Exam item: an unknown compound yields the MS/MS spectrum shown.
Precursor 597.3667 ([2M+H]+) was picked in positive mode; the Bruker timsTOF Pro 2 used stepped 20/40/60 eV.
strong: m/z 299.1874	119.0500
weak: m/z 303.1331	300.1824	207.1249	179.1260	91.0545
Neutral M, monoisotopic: 298.1794
Write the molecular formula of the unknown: C17H22N4O
Count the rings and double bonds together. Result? 9
SMILES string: CCn1cnnc1C1CCN(C(=O)c2ccccc2C)CC1
